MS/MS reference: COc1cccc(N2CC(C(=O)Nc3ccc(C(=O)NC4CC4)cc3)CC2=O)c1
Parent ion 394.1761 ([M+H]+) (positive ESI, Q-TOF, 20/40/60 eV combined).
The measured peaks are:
- DOMINANT [>30%]: 120.0448 / 136.0763 / 174.0554 / 202.0503 / 337.1186
- INTERMEDIATE [5-30%]: 92.0496 / 121.0287 / 394.1766
- MINOR [<5%]: 108.0573 / 132.0449 / 190.0870 / 214.0502 / 218.0806 / 259.1081
CCS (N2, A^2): 199.9
